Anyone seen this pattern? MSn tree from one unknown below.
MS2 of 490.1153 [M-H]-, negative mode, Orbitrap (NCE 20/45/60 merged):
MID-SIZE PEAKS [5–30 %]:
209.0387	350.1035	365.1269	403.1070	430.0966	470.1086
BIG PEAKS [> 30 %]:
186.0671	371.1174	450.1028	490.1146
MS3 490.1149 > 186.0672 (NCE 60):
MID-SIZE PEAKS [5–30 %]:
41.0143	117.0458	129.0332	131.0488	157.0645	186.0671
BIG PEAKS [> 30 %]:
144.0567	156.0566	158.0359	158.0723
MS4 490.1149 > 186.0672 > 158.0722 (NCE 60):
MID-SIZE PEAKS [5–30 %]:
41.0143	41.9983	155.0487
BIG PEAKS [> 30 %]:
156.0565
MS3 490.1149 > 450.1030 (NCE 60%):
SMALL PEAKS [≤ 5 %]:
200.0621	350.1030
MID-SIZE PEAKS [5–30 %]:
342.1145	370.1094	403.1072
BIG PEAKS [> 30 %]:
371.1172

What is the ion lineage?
C22H19F3N5O3S- -(F2H2)-> C22H17FN5O3S-
Neutral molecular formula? C22H20F3N5O3S
Can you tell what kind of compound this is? Quinolones and derivatives
Suggested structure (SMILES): CS(=O)(=O)c1cccc(CNc2nc(Nc3ccc4c(c3)CCC(=O)N4)ncc2C(F)(F)F)c1
